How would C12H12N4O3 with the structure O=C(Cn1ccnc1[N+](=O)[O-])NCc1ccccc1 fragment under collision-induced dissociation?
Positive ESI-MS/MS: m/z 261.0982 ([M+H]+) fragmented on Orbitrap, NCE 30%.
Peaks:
ms2 = [(54.0337, 79, "C3H4N+"), (69.0446, 51, "C3H5N2+"), (79.0540, 26, "C6H7+"), (91.0540, 999, "C7H7+"), (95.0490, 69), (106.0650, 21, "C7H8N+"), (107.0490, 276), (118.0651, 60, "C8H8N+"), (119.0729, 64, "C8H9N+"), (147.0679, 61, "C9H9NO+"), (148.0757, 115, "C9H10NO+"), (175.0393, 38)]
